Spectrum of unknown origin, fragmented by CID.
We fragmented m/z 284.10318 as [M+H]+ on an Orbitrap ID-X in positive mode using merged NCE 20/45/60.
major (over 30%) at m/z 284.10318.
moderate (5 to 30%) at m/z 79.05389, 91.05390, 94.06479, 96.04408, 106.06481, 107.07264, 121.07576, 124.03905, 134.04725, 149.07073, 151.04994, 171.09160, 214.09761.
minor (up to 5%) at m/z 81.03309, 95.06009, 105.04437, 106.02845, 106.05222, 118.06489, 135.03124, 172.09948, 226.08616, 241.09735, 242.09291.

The [M+H]+ assignment implies a neutral mass of 284.10318 - 1.0073 = 283.0959 Da.
Q: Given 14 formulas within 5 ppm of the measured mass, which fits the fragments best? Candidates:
C15H13N3O3 +0.7 ppm, 100%
C8H13N9OS -1.7 ppm, 75%
C12H14FN3O4 -3.3 ppm, 92%
C10H14ClN7O +3.8 ppm, 84%
C9H14N7O2P +4.4 ppm, 96%
With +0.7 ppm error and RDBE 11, C15H13N3O3 fits the fragments better than the alternatives.
The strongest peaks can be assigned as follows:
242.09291 C13H12N3O2+, loss of C2H2O
91.05390 C7H7+, loss of C8H7N3O3
79.05389 C6H7+, loss of C9H7N3O3
Candidate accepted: Cc1ccc(-n2c(-c3ccc(O)cc3O)n[nH]c2=O)cc1, C15H13N3O3.
